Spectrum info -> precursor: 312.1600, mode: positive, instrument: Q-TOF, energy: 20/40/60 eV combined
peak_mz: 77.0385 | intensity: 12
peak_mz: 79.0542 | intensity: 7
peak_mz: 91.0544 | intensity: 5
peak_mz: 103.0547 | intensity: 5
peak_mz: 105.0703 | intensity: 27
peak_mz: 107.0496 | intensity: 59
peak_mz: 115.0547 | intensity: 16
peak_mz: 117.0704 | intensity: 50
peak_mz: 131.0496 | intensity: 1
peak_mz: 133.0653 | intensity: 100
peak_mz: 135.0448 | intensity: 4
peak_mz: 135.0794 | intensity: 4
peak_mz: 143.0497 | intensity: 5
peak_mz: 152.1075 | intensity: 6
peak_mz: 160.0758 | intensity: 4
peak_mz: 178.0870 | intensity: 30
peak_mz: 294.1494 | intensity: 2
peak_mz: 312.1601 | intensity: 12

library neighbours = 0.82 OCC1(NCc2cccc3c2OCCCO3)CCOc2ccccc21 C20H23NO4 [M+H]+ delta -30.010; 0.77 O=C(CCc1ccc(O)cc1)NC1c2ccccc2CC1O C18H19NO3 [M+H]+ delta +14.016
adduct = [M+H]+
formula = C19H21NO3
smiles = c1(CCCNC(=O)C2(O)Cc3ccccc3C2)ccc(O)cc1
